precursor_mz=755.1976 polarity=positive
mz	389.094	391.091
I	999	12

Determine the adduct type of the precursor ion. [2M+Na]+. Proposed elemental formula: C20H18N2O3S. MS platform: Bruker timsTOF Pro 2. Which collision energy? 60 eV. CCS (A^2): 249.6.
